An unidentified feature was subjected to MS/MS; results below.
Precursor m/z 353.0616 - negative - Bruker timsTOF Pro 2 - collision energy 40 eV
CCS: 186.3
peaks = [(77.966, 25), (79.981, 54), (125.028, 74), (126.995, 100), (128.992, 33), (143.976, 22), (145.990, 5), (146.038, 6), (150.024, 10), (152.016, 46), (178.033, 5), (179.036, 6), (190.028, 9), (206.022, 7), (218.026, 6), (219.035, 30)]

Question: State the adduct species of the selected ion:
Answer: [M-H]-
Question: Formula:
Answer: C15H15FN2O5S
Question: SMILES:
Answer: c1(F)ccc(OCC2CC2)c(NC(=O)c2coc(S(N)(=O)=O)c2)c1
